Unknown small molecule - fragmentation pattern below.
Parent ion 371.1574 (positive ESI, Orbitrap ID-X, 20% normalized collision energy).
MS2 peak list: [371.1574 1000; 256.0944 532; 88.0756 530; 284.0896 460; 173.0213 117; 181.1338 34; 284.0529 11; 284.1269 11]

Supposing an [M+H]+ ion, M works out to 371.1574 - 1.0073 = 370.1501 Da.
How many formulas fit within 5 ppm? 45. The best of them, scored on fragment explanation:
C16H18N8O3 -0.2 ppm, 100%
C18H21F3N2O3 -0.8 ppm, 100%
C13H27N2O8P -1.0 ppm, 100%
The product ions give C18H21F3N2O3 and C16H18N8O3 the same support; formula: C18H21F3N2O3 (-0.8 ppm, RDBE 8).
MS2 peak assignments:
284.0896 C14H13F3NO2+, loss of morpholine (C4H9NO)
256.0944 C13H13F3NO+, loss of C5H9NO2
181.1338 C10H17N2O+, loss of C8H5F3O2
173.0213 C8H4F3O+, loss of C10H18N2O2
88.0756 C4H10NO+, loss of C14H12F3NO2
Structural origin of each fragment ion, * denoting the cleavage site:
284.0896 *C(=O)C1CCN(C(=O)c2cccc(C(F)(F)F)c2)CC1
256.0944 *C1CCN(C(=O)c2cccc(C(F)(F)F)c2)CC1
173.0213 *C(=O)c1cccc(C(F)(F)F)c1
88.0756 *N1CCOCC1
The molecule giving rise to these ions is O=C(c1cccc(C(F)(F)F)c1)N1CCC(C(=O)N2CCOCC2)CC1 (C18H21F3N2O3).
